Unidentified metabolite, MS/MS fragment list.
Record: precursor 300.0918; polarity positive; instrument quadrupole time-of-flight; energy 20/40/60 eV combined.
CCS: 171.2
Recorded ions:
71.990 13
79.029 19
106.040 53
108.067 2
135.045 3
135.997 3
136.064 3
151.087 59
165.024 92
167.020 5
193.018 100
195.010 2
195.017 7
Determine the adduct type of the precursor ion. [M+H]+. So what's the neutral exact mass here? 299.0841. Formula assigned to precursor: C14H14N5OS+. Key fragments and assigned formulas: 106.040 C5H4N3+, 79.029 C4H3N2+, 71.990 C2H2NS+. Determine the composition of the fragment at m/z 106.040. C5H4N3+. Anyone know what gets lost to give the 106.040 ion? C9H10N2OS. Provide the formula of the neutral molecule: C14H13N5OS. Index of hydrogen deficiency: 11. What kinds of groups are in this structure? amide; aniline nitrogen; nitrile; thioether; benzene ring; pyrimidine. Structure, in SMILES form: c1(C)cccc(NC(=O)CSc2ncc(C#N)c(N)n2)c1.
